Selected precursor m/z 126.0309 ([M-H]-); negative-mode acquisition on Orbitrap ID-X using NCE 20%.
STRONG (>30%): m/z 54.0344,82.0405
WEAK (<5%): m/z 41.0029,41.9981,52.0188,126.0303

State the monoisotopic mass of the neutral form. 127.0382. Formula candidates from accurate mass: C4H5N3O2 (0.0 ppm). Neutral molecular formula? C4H5N3O2. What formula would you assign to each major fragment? 82.0405 C3H4N3-. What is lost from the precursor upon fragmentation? CO2 (carbon dioxide) to 82.0405. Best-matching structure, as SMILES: Cn1nncc1C(=O)O.
